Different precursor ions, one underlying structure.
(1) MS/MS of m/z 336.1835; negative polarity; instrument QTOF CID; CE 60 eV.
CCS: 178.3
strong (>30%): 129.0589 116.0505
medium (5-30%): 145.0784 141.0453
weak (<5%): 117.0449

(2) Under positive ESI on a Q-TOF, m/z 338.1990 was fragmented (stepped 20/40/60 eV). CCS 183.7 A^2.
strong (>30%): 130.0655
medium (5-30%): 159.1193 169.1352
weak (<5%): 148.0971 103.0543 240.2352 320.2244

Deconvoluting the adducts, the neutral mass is 337.1908 from 336.1835 as [M-H]-, 337.1917 from 338.1990 as [M+H]+.
{"formula": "C19H23N5O", "fragments": "from the [M+H]+ precursor, 130.0655 C9H8N+", "smiles": "CN1C(=O)CC(CNCc2cccc3cc[nH]c23)C1c1cnn(C)c1"}
